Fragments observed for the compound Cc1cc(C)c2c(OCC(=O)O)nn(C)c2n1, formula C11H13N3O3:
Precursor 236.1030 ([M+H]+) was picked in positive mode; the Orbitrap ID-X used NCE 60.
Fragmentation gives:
106.0648 : 200, 107.0726 : 138, 124.0753 : 1000, 135.0914 : 227, 163.0737 : 723 <C8H9N3O+>, 177.0895 : 309 <C9H11N3O+>, 178.0974 : 258 <C9H12N3O+>
